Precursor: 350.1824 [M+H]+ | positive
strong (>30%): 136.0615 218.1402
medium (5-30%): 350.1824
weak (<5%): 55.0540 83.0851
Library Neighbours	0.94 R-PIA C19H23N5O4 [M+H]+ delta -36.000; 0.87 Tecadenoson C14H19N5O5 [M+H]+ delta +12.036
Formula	C16H23N5O4
Diagnostic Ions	136.0615 = protonated adenine
Rdbe	8
Name	N6-Cyclohexyladenosine
Smiles	OCC1OC(n2cnc3c(NC4CCCCC4)ncnc32)C(O)C1O
Instrument	Orbitrap ID-X
Collision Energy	stepped or merged NCE 20/30/60
